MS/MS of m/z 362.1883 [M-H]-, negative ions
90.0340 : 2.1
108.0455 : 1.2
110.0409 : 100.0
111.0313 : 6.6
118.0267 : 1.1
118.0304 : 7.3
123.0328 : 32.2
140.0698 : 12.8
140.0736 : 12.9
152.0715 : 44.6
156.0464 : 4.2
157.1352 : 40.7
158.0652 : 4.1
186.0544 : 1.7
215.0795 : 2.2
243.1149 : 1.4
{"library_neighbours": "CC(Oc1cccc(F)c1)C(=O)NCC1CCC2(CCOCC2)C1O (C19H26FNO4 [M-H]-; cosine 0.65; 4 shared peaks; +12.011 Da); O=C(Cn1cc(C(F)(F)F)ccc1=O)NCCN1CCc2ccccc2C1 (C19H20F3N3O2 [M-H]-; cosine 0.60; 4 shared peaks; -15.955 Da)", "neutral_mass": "363.1958", "formula": "C19H26FN3O3", "smiles": "CCN(CC(=O)NC(C)(C)C)C(=O)C1CC(=O)N(c2ccccc2F)C1", "name": "N-tert-butyl-2-{N-ethyl-1-[1-(2-fluorophenyl)-5-oxopyrrolidin-3-yl]formamido}acetamide", "instrument": "Bruker timsTOF Pro 2", "collision_energy": "40 eV", "ccs": "190.7"}
